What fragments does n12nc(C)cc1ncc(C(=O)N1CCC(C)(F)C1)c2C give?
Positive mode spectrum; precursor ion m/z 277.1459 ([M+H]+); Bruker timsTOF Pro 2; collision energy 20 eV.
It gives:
Large (over 30%): 104.088 174.067 277.147. Medium (5 to 30%): 176.083. Small (up to 5%): 84.082.
